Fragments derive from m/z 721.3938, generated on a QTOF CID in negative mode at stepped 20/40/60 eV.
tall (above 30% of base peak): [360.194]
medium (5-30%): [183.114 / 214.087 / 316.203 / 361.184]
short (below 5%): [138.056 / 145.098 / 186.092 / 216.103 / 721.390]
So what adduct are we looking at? [2M-H]-. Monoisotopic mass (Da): 361.2002. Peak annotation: 360.194 C19H26N3O4-; 316.203 C18H26N3O2-; 216.103 C13H14NO2-; 214.087 C13H12NO2-; 186.092 C12H12NO-; 183.114 C9H15N2O2-; 145.098 C6H13N2O2-. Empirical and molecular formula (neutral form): C19H27N3O4. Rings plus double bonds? 8. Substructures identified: carboxylic acid, amide, lactam, tertiary amine, benzene ring. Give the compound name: 2-{N-[2-(dimethylamino)ethyl]-1-{1-[(4-methylphenyl)methyl]-5-oxopyrrolidin-3-yl}formamido}acetic acid. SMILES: N(CCN(C)C)(CC(=O)O)C(=O)C1CC(=O)N(Cc2ccc(C)cc2)C1.
